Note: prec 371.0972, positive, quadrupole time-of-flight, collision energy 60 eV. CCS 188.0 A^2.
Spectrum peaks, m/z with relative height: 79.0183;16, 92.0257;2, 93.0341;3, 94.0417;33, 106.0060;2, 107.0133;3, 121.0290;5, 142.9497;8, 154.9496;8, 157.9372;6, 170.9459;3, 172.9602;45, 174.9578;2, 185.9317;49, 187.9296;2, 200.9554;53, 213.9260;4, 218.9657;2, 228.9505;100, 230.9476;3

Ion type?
[M+H]+
Proposed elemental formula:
C16H23BrN2O3
Annotated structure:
CCCOc1c(Br)cc(C(=O)N2CCCC(N)C2)cc1OC
